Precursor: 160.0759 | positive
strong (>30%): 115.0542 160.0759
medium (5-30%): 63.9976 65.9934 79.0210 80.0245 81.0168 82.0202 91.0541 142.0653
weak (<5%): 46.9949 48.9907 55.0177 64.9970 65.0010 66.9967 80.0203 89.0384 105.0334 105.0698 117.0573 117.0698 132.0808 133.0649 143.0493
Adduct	[M+H]+
Candidate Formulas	C10H9NO (+1.3 ppm)
Formula	C10H9NO
Class	Indanes / Indanones
Smiles	NC=C1Cc2ccccc2C1=O
Name	Drinidene
Instrument	Orbitrap ID-X
Collision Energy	merged NCE 20/45/60
